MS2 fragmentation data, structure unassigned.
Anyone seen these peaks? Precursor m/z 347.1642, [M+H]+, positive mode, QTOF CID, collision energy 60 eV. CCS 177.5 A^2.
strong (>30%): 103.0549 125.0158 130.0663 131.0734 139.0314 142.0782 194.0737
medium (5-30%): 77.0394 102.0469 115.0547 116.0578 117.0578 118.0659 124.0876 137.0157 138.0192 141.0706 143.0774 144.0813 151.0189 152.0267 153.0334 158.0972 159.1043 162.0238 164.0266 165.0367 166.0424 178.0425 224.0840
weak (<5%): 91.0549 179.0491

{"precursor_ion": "C18H24ClN4O+", "fragments": "194.0737 C11H13ClN+; 139.0314 C8H8Cl+; 130.0663 C9H8N+; 125.0158 C7H6Cl+; 103.0549 C8H7+", "diagnostic_ions": "125.0158 = chlorobenzyl", "formula": "C18H23ClN4O", "groups": "tertiary amine, benzene ring, morpholine, aryl chloride", "smiles": "CC1COC(c2cccc(Cl)c2)CN1Cc1nnc2n1CCCC2", "name": "2-(3-chlorophenyl)-5-methyl-4-({5H,6H,7H,8H-[1,2,4]triazolo[4,3-a]pyridin-3-yl}methyl)morpholine"}
